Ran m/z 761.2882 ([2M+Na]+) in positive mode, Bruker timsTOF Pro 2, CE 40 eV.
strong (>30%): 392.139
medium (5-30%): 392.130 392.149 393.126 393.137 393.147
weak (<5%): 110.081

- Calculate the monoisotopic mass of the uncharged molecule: 369.1489
- Key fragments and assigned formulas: 392.139 C20H20FN3NaO3+
- State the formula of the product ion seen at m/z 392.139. C20H20FN3NaO3+
- Write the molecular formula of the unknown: C20H20FN3O3
- Translate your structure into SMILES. O=C1CC(C(=O)N2CCC(OCc3ccccn3)C2)c2ccc(F)cc2N1
